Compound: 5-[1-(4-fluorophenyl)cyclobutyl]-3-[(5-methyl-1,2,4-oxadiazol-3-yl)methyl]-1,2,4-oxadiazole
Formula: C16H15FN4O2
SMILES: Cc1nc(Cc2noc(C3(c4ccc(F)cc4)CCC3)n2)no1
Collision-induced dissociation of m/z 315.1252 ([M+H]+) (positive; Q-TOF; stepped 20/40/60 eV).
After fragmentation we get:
STRONG: 109.046 / 121.046 / 135.061 / 149.077 / 315.126 | MEDIUM: 101.039 / 115.055 / 133.046 / 134.053 / 147.061 / 164.088 / 192.083 / 218.073 / 287.094 | WEAK: 83.030 / 127.055 / 129.070 / 146.054 / 148.057 / 177.076
